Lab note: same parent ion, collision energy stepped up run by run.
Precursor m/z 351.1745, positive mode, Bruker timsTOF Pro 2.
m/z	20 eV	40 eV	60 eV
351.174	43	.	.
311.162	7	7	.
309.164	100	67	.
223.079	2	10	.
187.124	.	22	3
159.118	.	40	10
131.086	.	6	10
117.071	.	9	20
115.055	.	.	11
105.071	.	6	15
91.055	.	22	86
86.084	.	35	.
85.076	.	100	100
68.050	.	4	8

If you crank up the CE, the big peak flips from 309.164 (C16H25N2O2S+) to 85.076 (C4H9N2+).
- Determine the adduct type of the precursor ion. [M+H]+
- Which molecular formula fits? C18H26N2O3S
- SMILES: CC(=O)N1CCN(S(=O)(=O)c2ccc(C3CCCCC3)cc2)CC1
